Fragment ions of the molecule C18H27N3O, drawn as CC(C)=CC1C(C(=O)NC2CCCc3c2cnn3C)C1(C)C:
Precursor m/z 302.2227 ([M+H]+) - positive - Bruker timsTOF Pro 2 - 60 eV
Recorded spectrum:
67.055	8
77.039	24
79.055	10
80.050	12
81.070	8
91.055	13
93.058	29
94.065	44
106.066	11
108.079	21
119.061	21
120.069	22
133.076	10
135.092	100
